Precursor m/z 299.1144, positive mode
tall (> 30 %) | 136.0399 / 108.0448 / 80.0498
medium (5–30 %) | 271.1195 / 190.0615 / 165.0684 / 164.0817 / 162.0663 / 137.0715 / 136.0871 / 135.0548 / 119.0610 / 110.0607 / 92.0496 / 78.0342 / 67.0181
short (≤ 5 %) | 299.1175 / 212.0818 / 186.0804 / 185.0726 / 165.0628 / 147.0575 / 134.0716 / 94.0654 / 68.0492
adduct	[M+H]+
neutral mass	298.1066
formula	C15H14N4O3
fragments	164.0817 C8H10N3O+, 136.0399 C7H6NO2+, 119.0610 C7H7N2+, 108.0448 C6H6NO+, 80.0498 C5H6N+
smiles	Cn1nc(-c2ccco2)cc1NC(=O)c1ccn(C)c(=O)c1
instrument	Bruker timsTOF Pro 2
collision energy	40 eV
ccs	174.7
